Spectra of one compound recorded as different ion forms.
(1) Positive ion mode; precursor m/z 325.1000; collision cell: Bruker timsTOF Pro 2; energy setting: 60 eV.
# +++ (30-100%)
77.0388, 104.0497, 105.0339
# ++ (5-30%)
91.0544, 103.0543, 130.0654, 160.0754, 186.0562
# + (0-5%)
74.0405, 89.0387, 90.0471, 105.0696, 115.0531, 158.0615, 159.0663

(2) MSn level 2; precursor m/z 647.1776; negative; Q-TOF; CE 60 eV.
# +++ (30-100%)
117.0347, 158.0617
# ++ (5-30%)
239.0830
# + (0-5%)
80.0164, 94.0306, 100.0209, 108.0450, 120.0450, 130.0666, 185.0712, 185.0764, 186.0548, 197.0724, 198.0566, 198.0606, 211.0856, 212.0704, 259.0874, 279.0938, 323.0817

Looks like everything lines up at 324.0927 from 325.1000 as [M+H]+; 324.0924 from 647.1776 as [2M-H]- neutral.
{"formula": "C15H14F2N2O4", "fragments": "from the [2M-H]- precursor, 239.0830 C14H11N2O2-; 158.0617 C10H8NO-; 130.0666 C9H8N-", "name": "4,4-difluoro-2-[(4-methyl-2-phenyl-1,3-oxazol-5-yl)formamido]butanoic acid", "smiles": "Cc1nc(-c2ccccc2)oc1C(=O)NC(CC(F)F)C(=O)O"}
